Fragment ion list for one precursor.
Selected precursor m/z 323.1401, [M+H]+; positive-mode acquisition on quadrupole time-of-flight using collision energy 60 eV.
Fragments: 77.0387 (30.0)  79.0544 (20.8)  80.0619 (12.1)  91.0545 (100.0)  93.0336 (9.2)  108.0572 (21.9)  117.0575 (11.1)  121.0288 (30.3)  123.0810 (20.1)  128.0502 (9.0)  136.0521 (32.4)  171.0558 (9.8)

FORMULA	C19H18N2O3
SMILES	COc1cc(C(=O)Nc2cncc3ccccc23)cc(OC)c1C
